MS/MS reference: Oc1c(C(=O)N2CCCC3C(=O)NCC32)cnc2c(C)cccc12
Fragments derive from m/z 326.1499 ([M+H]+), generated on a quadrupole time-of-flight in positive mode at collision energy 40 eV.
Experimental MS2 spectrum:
124.077 / 2 C7H10NO+; 130.066 / 7 C9H8N+; 141.103 / 11 C7H13N2O+; 142.065 / 3 C10H8N+; 158.061 / 9 C10H8NO+; 186.056 / 100 C11H8NO2+
Ion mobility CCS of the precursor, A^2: 178.2
